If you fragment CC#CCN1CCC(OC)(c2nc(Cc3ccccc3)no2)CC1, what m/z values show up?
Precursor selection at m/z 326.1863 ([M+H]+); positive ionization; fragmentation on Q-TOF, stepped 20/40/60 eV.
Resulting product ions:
326.1873 100 C19H24N3O2+
294.1612 92 C18H20N3O+
213.1036 21 C13H13N2O+
195.0927 3 C13H11N2+
185.1087 3 C12H13N2+
168.0819 2
166.1238 39 C10H16NO+
134.0976 14 C9H12N+
117.0591 3 C8H7N+
91.0550 61 C7H7+
82.0659 8 C5H8N+
80.0506 3 C5H6N+
